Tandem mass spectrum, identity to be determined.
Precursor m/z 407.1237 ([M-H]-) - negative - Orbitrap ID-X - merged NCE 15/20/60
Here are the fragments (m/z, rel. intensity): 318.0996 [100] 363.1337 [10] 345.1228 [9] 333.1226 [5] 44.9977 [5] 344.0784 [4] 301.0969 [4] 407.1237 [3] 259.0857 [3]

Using [M-H]-, the arithmetic 407.1237 + 1.0073 gives 408.1310 Da for M.
Exam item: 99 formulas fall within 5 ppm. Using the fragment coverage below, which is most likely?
C16H21N6O5P -0.3 ppm, 100%
C17H20F4N2O5 +0.3 ppm, 100%
C22H20N2O6 -2.8 ppm, 100%
Parsimony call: C22H20N2O6 (-2.8 ppm, RDBE 14) beats C16H21N6O5P, which covers the fragments equally but needs more heteroatom kinds.
Key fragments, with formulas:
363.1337 C21H19N2O4-, loss of carbon dioxide (CO2)
345.1228 C21H17N2O3-, loss of CH2O3
344.0784 C20H12N2O4-, loss of C2H7O2
333.1226 C20H17N2O3-, loss of C2H2O3
44.9977 CHO2-, loss of C21H18N2O4
Pretty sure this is OC1(CC)C(=O)OCc2c1cc1n(c2=O)C(OCCO)c2cc3ccccc3nc2-1 - formula checks out as C22H20N2O6.
